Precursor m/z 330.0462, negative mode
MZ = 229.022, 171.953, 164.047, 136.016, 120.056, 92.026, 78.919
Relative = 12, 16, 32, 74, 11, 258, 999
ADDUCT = [M-H]-
NEUTRAL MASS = 331.0532
FORMULA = C12H18BrN3O3
FRAGMENTS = 164.047 C7H6N3O2-, 78.919 Br-
GROUPS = ester, alcohol, pyrimidine, aryl bromide
SMILES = c1(Br)cnc(C(=O)OCC)nc1NCC(C)(C)CO
INSTRUMENT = Bruker timsTOF Pro 2
COLLISION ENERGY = 60 eV
CCS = 169.7
